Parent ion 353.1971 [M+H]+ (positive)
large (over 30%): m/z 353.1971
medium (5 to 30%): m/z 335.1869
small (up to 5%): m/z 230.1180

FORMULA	C20H24N4O2
FRAGMENTS	335.1869 C20H23N4O+
NEUTRAL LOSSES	H2O (water) to 335.1869
SMILES	O=C(Nc1cc2n(n1)CCC2)c1cccc(NC(=O)C2CCCCC2)c1
INSTRUMENT	Orbitrap ID-X
COLLISION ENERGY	NCE 20
